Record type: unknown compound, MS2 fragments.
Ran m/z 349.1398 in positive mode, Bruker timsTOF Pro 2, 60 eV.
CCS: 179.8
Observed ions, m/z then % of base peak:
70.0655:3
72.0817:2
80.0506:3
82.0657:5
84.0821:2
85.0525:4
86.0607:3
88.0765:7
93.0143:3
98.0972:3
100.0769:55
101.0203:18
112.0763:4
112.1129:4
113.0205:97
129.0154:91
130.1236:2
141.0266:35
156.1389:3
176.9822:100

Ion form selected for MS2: [M+H]+. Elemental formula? C15H22F2N2O3S. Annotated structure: c1(S(=O)(=O)NCC2CN(CC(C)C)CCO2)c(F)cccc1F.
